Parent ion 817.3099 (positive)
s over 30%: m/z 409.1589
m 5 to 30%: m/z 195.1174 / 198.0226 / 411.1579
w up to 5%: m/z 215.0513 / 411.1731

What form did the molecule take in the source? [2M+H]+. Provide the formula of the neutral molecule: C23H24N2O3S. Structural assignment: CC(NC(=O)c1ccc(NS(C)(=O)=O)cc1)C(c1ccccc1)c1ccccc1. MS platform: Bruker timsTOF Pro 2. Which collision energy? 40 eV. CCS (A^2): 287.5.
